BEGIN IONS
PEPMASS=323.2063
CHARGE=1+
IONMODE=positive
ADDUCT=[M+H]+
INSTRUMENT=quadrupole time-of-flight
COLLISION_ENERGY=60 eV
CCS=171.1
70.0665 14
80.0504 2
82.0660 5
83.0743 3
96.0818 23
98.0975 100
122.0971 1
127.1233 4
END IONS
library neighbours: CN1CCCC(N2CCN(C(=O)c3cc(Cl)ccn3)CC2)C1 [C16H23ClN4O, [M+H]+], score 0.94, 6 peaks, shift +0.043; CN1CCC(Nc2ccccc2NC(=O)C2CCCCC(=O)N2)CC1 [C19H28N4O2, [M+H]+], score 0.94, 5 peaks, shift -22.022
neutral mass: 322.1980
formula: C14H25F3N4O
fragments: 98.0975 C6H12N+, 96.0818 C6H10N+, 70.0665 C4H8N+
diagnostic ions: 70.0665 = pyrrolinium (proline/pyrrolidine immonium)
smiles: CN1CCC(N2CCC(N(C)C(=O)NCC(F)(F)F)C2)CC1
